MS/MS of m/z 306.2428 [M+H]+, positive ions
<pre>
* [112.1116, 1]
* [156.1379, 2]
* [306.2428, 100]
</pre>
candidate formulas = C19H31NO2 (+0.1 ppm), C12H31N7S (-2.1 ppm), C14H32ClN5 (+2.9 ppm), C16H32FNO3 (-3.6 ppm)
formula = C19H31NO2
precursor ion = C19H32NO2+
smiles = Cc1ccc(C(C)C)c(OCC(O)CN2CCC(C)CC2)c1
instrument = Orbitrap ID-X
collision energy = NCE 20
